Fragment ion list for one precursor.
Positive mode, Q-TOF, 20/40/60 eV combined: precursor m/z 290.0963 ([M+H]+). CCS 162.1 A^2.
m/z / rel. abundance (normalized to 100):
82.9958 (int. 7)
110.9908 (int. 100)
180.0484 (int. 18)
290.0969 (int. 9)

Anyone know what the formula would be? C14H15N3O2S
Suggested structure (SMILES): O=C(c1ccsc1)N1CCCC1c1noc(C2CC2)n1
Name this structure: 5-cyclopropyl-3-[1-(thiophene-3-carbonyl)pyrrolidin-2-yl]-1,2,4-oxadiazole
